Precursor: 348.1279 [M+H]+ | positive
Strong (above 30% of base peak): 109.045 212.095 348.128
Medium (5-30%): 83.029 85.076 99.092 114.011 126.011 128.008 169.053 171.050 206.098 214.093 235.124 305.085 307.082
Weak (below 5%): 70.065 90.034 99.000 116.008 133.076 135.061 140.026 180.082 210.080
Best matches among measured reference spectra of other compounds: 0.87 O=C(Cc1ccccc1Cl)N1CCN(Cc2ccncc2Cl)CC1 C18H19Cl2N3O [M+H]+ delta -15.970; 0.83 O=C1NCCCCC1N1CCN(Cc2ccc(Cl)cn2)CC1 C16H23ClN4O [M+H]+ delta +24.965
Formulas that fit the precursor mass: C18H19ClFN3O (+1.6 ppm), C11H21N7O2S2 (+2.3 ppm), C10H25N3O6S2 (+6.2 ppm), C12H22N5O3PS (+7.3 ppm), C21H15F2N3 (-8.0 ppm); 68 CHNOPSFCl formulas within 10 ppm
MolecularFormula: C18H19ClFN3O
Substance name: 1-{4-[(3-chloropyridin-4-yl)methyl]piperazin-1-yl}-2-(3-fluorophenyl)ethan-1-one
Inferred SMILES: O=C(Cc1cccc(F)c1)N1CCN(Cc2ccncc2Cl)CC1
Instrument: Bruker timsTOF Pro 2
CE: stepped 20/40/60 eV
Collision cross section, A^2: 178.4
